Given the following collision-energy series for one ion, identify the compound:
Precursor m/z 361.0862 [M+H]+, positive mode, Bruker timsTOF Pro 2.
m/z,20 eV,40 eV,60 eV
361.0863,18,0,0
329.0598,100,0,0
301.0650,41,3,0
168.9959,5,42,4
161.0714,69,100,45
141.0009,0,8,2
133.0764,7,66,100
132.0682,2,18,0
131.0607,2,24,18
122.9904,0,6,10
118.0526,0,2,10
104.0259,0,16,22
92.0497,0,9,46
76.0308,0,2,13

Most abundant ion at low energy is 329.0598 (C16H13N2O4S+); at high energy it is 133.0764 (C8H9N2+).
{"fragments": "329.0598 C16H13N2O4S+; 301.0650 C15H13N2O3S+; 168.9959 C7H5O3S+; 161.0714 C9H9N2O+; 133.0764 C8H9N2+; 132.0682 C8H8N2+; 131.0607 C8H7N2+; 118.0526 C7H6N2+", "formula": "C17H16N2O5S", "smiles": "COC(=O)c1cccc(S(=O)(=O)N2CC(=O)N(C)c3ccccc32)c1"}
